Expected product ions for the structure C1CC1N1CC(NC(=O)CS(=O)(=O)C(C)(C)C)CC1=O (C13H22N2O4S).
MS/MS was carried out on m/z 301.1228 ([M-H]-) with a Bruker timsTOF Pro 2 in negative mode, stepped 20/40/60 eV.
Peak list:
                Peak m/z    RelativeIntensity [%]                      ion
                  63.962                        3                     O2S-
                  78.986                       25                  CH3O2S-
                 120.984                        4                C2H3NO3S-
                 121.992                        2                C2H4NO3S-
                 122.062                        4                  C7H8NO-
                 135.049                       44                C5H11O2S-
                 178.054                       13               C6H12NO3S-
                 244.052                        6              C9H12N2O4S-
                 245.060                        5              C9H13N2O4S-
                 301.123                      100             C13H21N2O4S-
